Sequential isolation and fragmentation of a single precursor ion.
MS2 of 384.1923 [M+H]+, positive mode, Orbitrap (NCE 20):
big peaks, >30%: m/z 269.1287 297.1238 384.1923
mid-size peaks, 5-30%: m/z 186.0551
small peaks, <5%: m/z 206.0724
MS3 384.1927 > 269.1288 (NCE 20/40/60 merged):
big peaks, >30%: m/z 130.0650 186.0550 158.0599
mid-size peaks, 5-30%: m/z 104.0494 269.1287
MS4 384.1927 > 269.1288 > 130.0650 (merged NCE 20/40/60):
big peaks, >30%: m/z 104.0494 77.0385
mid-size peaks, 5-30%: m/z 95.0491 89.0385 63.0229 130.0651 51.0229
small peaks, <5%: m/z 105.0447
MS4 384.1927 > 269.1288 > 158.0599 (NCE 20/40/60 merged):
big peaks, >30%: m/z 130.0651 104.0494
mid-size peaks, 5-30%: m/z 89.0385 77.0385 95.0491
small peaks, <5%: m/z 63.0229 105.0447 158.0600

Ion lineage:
C21H26N3O4+ -(C5H9NO2)-> C16H17N2O2+ -(C7H9NO2)-> C9H8N+
C21H26N3O4+ -(C5H9NO2)-> C16H17N2O2+ -(C6H9NO)-> C10H8NO+
Write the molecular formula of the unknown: C21H25N3O4
Identify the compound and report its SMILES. C1CCC(C(=O)N2CCOCC2)N(C(=O)c2oc(-c3ccccc3)nc2C)C1
